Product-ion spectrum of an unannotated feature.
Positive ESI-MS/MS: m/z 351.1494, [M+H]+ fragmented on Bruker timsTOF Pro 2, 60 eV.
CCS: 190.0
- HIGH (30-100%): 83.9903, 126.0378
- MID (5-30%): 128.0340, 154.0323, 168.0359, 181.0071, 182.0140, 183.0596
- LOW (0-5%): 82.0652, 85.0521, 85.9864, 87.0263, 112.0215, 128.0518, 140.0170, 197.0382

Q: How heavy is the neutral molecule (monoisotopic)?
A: 350.1413
Q: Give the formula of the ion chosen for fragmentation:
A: C16H23N4O3S+
Q: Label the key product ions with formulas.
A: 154.0323 C7H8NOS+, 126.0378 C6H8NS+, 83.9903 C3H2NS+
Q: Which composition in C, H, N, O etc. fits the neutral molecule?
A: C16H22N4O3S
Q: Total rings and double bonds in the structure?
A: 8
Q: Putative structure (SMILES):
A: CC(C)c1nnc(C2COCCN2C(=O)c2cnc(C(C)C)s2)o1
